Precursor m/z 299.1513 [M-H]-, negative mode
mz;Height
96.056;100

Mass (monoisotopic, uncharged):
300.1586
MolecularFormula:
C16H20N4O2
Major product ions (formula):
96.056 C4H6N3-
Give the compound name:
N-(3-acetylphenyl)-3-(3,5-dimethyl-1H-1,2,4-triazol-1-yl)butanamide
Compound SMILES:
CC(=O)c1cccc(NC(=O)CC(C)n2nc(C)nc2C)c1
MS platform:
Orbitrap ID-X
Energy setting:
60% (normalized)
